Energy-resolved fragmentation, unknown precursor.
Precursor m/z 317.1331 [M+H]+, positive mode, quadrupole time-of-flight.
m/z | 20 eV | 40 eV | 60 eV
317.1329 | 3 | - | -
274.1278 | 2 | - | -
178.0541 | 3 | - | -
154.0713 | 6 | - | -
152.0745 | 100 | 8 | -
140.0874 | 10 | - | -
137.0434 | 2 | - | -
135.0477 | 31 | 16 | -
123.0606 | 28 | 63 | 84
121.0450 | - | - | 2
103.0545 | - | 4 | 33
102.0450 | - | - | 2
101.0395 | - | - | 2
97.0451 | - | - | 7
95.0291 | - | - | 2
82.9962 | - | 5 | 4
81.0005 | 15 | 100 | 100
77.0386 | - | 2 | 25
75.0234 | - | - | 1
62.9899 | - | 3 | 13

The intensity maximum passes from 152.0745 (C5H14NO2S+) at low energy to 81.0005 (CH5O2S+) at high energy.
Formula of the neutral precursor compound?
C14H21FN2O3S
In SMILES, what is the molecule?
Cc1ccc(CNC(=O)NC(C)CCS(C)(=O)=O)cc1F
